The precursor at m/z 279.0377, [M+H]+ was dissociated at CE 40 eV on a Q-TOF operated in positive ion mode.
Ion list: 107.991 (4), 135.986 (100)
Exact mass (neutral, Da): 278.0296
Possible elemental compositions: C9H11ClN2O6 (-0.5 ppm), C18H8ClF (+2.0 ppm), C15H9ClF2O (-2.1 ppm), C11H10N4OS2 (+3.0 ppm), C8H14ClF2O4P (+6.5 ppm); 56 CHNOPSFCl formulas within 10 ppm
Deduce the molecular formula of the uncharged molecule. C11H10N4OS2
Formula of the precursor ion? C11H11N4OS2+
Degrees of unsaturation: 9
SMILES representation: c1(C(=O)Nc2nnc(CCC)s2)sccc1C#N
